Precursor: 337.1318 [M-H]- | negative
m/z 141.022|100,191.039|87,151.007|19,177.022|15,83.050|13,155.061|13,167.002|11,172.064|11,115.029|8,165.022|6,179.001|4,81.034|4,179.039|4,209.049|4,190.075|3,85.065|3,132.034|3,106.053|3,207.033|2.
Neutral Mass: 338.1397
Candidate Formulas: C12H24Cl2N6O (+0.6 ppm), C17H23ClN2O3 (-1.9 ppm), C14H23FO8 (+4.1 ppm), C14H24ClFN2O4 (-5.3 ppm), C13H19ClN8O (+6.0 ppm); 53 CHNOPSFCl formulas within 10 ppm
Formula: C17H23ClN2O3
Groups: amide; benzene ring; aryl chloride
Smiles: CCC(OC1CCCC1)C(=O)Nc1cc(Cl)ccc1NC(C)=O
Instrument: Bruker timsTOF Pro 2
Collision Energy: 60 eV
Ccs: 184.5
